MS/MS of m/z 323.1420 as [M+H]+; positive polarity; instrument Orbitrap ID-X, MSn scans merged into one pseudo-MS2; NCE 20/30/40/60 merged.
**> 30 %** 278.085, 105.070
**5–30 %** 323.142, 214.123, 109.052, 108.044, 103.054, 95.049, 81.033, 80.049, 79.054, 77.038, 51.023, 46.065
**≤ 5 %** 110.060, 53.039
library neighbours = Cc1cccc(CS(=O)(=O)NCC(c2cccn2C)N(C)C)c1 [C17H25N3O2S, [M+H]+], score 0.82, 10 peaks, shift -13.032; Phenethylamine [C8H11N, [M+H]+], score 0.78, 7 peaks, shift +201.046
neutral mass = 322.1351
formula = C16H22N2O3S
precursor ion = C16H23N2O3S+
fragments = 278.085 C14H16NO3S+, 105.070 C8H9+, 95.049 C6H7O+, 51.023 C4H3+, 46.065 C2H8N+
diagnostic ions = 77.038 = phenyl
groups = tertiary amine; sulfonamide; benzene ring; furan
smiles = CN(C)C(CNS(=O)(=O)CCc1ccccc1)c1ccco1
